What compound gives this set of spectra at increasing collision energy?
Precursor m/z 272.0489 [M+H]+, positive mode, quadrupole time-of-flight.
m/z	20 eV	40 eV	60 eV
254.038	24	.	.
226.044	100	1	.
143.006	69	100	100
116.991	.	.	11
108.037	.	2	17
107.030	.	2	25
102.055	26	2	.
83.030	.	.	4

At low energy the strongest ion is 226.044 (C11H10ClFNO+), but at high energy 143.006 (C7H5ClF+) outgrows it.
- MS2 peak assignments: 254.038 C12H10ClFNO2+; 226.044 C11H10ClFNO+; 143.006 C7H5ClF+; 108.037 C7H5F+; 107.030 C7H4F+; 102.055 C4H8NO2+
- Predicted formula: C12H11ClFNO3
- Identify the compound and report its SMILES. O=C(Cc1c(F)cccc1Cl)NC1(C(=O)O)CC1
- What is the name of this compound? 1-[2-(2-chloro-6-fluorophenyl)acetamido]cyclopropane-1-carboxylic acid
